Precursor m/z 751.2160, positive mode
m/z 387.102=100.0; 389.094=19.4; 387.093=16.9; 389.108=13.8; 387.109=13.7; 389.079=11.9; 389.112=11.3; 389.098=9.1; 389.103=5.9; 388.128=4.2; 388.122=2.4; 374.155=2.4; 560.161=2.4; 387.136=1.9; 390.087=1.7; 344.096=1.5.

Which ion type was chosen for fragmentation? [2M+Na]+
Formula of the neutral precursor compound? C17H21ClN4OS
Instrument: Bruker timsTOF Pro 2
Energy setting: 40 eV
Collision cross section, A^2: 257.2
